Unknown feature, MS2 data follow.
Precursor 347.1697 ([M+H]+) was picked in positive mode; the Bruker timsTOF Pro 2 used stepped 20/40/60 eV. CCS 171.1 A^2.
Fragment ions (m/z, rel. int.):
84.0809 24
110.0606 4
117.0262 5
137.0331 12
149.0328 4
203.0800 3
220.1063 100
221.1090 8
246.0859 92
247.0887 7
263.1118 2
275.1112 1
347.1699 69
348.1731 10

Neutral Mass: 346.1617
Precursor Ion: C15H22F3N4O2+
Fragments: 246.0859 C10H11F3N3O+, 220.1063 C9H13F3N3+, 84.0809 C5H10N+
Diagnostic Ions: 84.0809 = tetrahydropyridinium (piperidine type)
Formula: C15H21F3N4O2
Rdbe: 6
Groups: urea; piperidine; pyrazole; trifluoromethyl
Smiles: O=C(NC1CCOCC1)N1CCC(n2ccc(C(F)(F)F)n2)CC1
